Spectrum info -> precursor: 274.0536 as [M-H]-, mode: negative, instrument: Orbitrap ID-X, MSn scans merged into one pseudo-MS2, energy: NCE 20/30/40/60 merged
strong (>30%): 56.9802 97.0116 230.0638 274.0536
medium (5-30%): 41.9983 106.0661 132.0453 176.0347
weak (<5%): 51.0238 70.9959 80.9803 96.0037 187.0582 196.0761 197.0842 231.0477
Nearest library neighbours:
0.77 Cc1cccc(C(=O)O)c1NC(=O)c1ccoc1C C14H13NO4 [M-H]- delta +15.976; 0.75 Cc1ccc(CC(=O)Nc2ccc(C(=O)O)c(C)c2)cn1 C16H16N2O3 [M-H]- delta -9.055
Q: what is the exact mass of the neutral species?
275.0616
Elemental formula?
C14H13NO3S
Determine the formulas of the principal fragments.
230.0638 C13H12NOS-; 132.0453 C8H6NO-; 97.0116 C5H5S-
Signature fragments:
41.9983 = cyanate
Propose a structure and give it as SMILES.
Cc1cc(NC(=O)c2cscc2C)ccc1C(=O)O
